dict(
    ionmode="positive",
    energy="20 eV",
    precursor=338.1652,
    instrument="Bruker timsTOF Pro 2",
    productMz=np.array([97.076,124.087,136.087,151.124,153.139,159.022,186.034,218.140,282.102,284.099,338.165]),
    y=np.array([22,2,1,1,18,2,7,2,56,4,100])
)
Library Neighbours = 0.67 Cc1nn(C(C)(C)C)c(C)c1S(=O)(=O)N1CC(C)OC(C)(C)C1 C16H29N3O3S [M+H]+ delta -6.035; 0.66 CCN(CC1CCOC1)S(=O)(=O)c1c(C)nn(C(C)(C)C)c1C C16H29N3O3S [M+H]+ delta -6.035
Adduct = [M+H]+
Neutral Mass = 337.1572
Candidate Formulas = C16H29Cl2NO2 (+1.2 ppm), C15H23N5O2S (+2.0 ppm), C12H22ClF2N7 (-4.2 ppm), C10H23F4N5OS (+5.9 ppm), C12H27N5O2S2 (-8.0 ppm); 38 CHNOPSFCl formulas within 10 ppm
Formula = C15H23N5O2S
Fragments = 282.102 C11H16N5O2S+, 153.139 C9H17N2+, 97.076 C5H9N2+
Rdbe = 7
Groups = sulfonamide; pyrazole; pyrimidine
Smiles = c1(C)nn(C(C)(C)C)c(C)c1S(=O)(=O)Nc1nc(C)cc(C)n1
Name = 1-tert-butyl-N-(4,6-dimethylpyrimidin-2-yl)-3,5-dimethyl-1H-pyrazole-4-sulfonamide
